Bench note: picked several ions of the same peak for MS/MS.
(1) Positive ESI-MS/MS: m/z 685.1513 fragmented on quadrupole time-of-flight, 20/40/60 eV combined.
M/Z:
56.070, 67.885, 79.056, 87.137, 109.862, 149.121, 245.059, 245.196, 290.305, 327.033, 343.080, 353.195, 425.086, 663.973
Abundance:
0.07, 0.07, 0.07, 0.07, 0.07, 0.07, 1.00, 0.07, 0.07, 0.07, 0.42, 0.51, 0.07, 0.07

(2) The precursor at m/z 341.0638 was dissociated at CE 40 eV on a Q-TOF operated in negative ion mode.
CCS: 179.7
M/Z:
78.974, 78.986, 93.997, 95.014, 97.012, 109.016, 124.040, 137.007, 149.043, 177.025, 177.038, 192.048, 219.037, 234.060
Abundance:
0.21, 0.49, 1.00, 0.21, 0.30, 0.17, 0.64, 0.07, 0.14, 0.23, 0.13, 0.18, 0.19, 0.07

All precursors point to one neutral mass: 342.0720 from 685.1513 as [2M+H]+, 342.0711 from 341.0638 as [M-H]-.
Best-fit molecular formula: C14H18N2O4S2
MS2 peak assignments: from the [2M+H]+ precursor, 245.059 C9H13N2O4S+
In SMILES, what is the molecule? Cc1ccsc1CN(C)C(=O)c1ccc(CNS(C)(=O)=O)o1
